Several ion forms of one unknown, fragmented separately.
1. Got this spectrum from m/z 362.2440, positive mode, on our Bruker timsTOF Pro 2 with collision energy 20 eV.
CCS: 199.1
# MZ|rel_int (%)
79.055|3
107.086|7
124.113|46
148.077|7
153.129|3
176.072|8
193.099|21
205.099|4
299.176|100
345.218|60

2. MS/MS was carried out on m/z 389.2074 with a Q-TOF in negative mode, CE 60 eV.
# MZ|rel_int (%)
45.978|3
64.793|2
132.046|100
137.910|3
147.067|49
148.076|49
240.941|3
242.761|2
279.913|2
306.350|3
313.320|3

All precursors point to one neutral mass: 344.2102 from 362.2440 as [M+NH4]+, 344.2092 from 389.2074 as [M+HCOO]-.
{"formula": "C20H28N2O3", "fragments": "from the [M+NH4]+ precursor, 345.218 C20H29N2O3+; 299.176 C18H23N2O2+; 176.072 C10H10NO2+; 124.113 C8H14N+; 107.086 C8H11+", "smiles": "CCOC1CC(NC(=O)Cc2ccc(NC(C)=O)cc2)C12CCCC2"}
